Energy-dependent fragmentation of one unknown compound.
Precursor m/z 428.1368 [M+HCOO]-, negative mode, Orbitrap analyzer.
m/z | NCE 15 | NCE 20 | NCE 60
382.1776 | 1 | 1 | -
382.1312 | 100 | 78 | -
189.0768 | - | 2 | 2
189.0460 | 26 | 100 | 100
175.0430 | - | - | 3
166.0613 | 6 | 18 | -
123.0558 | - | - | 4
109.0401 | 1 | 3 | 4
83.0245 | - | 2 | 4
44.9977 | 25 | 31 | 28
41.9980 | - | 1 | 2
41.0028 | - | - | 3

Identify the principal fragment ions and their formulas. 382.1312 C19H17FN5O3-. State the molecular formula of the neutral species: C19H18FN5O3. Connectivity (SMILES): Cc1cc(=O)n(CC(=O)NCCn2nc(-c3ccc(F)cc3)ccc2=O)cn1.
